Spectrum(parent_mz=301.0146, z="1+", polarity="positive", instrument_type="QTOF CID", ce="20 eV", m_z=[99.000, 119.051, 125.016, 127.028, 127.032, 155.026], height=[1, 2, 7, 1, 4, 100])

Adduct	[M+H]+
Formula	C12H10Cl2N2O3
Name	5-chloro-1-[(2-chloro-6-methoxyphenyl)methyl]-1,2,3,4-tetrahydropyrimidine-2,4-dione
Smiles	COc1cccc(Cl)c1Cn1cc(Cl)c(=O)[nH]c1=O
